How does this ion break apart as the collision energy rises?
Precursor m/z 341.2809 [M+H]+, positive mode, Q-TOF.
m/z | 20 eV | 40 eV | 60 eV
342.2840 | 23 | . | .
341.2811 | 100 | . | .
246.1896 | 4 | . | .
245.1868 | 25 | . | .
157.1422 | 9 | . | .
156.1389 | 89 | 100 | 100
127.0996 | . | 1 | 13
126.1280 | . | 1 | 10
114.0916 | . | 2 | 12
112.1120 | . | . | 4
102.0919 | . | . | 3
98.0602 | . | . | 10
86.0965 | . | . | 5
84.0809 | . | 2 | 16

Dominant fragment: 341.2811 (C19H37N2O3+) at low energy, 156.1389 (C9H18NO+) at high energy.
Question: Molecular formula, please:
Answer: C19H36N2O3
Question: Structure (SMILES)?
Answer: CCC1CN(C(CC)C(=O)NCCOC2CCCCCC2)CCO1
